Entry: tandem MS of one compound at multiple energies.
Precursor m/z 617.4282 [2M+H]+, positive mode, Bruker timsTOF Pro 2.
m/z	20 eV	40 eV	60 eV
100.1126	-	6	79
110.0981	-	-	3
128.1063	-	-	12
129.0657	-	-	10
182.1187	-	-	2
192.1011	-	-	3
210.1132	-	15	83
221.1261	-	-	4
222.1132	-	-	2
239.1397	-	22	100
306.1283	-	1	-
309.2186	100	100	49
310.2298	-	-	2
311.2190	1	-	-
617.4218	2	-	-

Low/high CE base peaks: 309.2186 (C17H29N2O3+) / 239.1397 (C12H19N2O3+).
{"fragments": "309.2186 C17H29N2O3+; 239.1397 C12H19N2O3+; 210.1132 C11H16NO3+; 128.1063 C7H14NO+; 100.1126 C6H14N+", "formula": "C17H28N2O3", "smiles": "CCC(CC)N1CC(C(=O)N2C3CCC2CC(O)C3)CC1=O"}
